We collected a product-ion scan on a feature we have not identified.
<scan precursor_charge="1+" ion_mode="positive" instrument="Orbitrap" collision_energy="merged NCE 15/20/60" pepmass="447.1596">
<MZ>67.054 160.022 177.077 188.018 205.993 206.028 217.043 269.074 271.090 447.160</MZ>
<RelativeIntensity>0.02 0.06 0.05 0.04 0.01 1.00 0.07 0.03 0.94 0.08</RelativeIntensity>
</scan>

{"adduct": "[M+H]+", "formula": "C23H22N6O2S", "groups": "amide; benzene ring; piperidine; pyrazole; thiazole; pyrimidine", "smiles": "Cn1cc(-c2cnc(OC3CCN(C(=O)c4nc(-c5ccccc5)cs4)CC3)nc2)cn1"}
